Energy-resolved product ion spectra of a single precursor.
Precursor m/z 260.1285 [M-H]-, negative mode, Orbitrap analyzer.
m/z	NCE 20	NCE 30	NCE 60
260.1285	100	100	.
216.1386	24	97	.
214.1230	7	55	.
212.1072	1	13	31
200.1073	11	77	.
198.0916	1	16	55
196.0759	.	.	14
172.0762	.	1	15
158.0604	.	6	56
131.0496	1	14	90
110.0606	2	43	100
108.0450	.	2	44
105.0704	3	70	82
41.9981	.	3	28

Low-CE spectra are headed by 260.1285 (C15H18NO3-); high-CE spectra are headed by 110.0606 (C6H8NO-).
1. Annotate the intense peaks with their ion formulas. 216.1386 C14H18NO-, 214.1230 C14H16NO-, 212.1072 C14H14NO-, 200.1073 C13H14NO-, 198.0916 C13H12NO-, 196.0759 C13H10NO-, 172.0762 C11H10NO-, 158.0604 C10H8NO-
2. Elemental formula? C15H19NO3
3. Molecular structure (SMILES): Cc1cccc(C(=O)N2CCCCC2C(=O)O)c1C
4. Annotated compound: 1-(2,3-DIMETHYLBENZOYL)PIPERIDINE-2-CARBOXYLIC ACID
